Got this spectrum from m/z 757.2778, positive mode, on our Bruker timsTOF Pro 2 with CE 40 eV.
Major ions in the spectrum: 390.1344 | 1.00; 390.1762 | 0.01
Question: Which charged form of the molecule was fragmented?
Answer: [2M+H]+
Question: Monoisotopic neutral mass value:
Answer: 378.1346
Question: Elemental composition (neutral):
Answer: C19H23ClN2O4
